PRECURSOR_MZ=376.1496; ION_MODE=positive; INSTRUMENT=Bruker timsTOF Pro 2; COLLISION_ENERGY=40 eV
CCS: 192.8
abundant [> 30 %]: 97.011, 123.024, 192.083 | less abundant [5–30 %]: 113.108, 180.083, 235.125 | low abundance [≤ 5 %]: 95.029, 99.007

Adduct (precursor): [M+H]+
Which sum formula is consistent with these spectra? C19H22FN3O2S
Candidate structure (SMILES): O=C(CN1CCCN(C(=O)c2ccc(F)cc2)CC1)NCc1cccs1
